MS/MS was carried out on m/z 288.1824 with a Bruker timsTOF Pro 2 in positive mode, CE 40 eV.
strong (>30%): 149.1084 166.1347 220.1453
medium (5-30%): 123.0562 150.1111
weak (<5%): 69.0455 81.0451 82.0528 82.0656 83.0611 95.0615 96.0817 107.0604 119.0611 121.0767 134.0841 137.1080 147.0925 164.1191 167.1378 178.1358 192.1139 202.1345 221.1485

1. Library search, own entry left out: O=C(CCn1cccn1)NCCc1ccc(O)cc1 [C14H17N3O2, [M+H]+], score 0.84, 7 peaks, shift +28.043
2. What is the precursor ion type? [M+H]+
3. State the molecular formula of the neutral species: C15H21N5O
4. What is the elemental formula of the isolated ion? C15H22N5O+
5. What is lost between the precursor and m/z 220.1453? C3H4N2
6. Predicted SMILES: O=C(CCn1cccn1)N1CCC(Cc2ncc[nH]2)CC1
